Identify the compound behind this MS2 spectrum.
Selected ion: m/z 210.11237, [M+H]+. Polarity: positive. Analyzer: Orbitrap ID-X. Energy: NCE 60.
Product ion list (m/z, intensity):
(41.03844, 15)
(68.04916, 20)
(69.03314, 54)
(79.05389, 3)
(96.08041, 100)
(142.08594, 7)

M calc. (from [M+H]+): 210.11237 - 1.0073 = 209.1051 Da
Against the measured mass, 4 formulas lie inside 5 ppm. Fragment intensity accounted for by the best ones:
C11H15NO3 -0.5 ppm, 100%
C9H17F2NS +0.6 ppm, 68%
C5H16N5O2P +4.5 ppm, 46%
Second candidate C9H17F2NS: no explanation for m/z 69.03314. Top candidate C11H15NO3: C4H5O+.
Consensus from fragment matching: C11H15NO3 (-0.5 ppm error, RDBE 5).
Interpreting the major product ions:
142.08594 C7H12NO2+, loss of C4H4O
96.08041 C6H10N+, loss of C5H6O3
79.05389 C6H7+, loss of C5H9NO3
69.03314 C4H5O+, loss of C7H11NO2
68.04916 C4H6N+, loss of C7H10O3
41.03844 C3H5+, loss of C8H11NO3
Interpreted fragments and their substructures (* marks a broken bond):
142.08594 *N1C2CCC(C2)C1C(=O)O
96.08041 *C1C2CCC(C2)N1*
69.03314 *C(=O)C1CC1
Result: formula C11H15NO3, SMILES O=C(O)C1C2CCC(C2)N1C(=O)C1CC1
